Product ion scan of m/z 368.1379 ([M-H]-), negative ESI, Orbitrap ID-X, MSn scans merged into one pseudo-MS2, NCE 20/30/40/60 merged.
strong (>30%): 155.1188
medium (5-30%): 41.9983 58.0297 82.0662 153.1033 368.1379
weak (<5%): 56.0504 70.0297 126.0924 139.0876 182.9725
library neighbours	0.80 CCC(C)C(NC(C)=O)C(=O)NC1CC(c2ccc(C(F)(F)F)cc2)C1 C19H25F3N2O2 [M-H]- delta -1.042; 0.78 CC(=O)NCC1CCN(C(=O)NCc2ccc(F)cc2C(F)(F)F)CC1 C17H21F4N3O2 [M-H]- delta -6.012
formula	C17H24ClN3O4
groups	amide; methoxy; urea; benzene ring; piperidine; aryl chloride
smiles	COc1cc(NC(=O)N2CCCC(CNC(C)=O)C2)c(OC)cc1Cl
